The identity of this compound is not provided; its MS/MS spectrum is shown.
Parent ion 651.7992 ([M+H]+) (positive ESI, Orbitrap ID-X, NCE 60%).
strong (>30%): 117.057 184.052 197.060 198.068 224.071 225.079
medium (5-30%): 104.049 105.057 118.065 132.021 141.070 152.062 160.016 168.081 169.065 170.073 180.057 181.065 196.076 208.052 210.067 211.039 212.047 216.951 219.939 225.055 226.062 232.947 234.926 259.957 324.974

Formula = C15H12I3NO4
Smiles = NC(Cc1cc(I)c(Oc2ccc(O)c(I)c2)c(I)c1)C(=O)O
Name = liothyronine
Reported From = Homo sapiens
